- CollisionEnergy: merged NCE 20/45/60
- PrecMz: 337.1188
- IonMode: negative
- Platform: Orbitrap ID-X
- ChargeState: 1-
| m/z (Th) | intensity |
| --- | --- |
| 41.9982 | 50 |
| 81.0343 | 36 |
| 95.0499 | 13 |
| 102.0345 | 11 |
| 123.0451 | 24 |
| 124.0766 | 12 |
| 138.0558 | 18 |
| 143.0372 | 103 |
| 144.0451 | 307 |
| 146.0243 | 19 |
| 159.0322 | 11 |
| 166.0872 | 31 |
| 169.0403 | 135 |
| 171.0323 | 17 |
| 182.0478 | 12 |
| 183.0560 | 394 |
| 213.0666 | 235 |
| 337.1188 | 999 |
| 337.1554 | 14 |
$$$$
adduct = [M-H]-
formula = C19H18N2O4
fragments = 213.0666 C12H9N2O2-, 183.0560 C11H7N2O-, 144.0451 C9H6NO-
rdbe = 12
smiles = Cc1ccc(C2COCCN2C(=O)c2c[nH]c(=O)c3ccccc23)o1
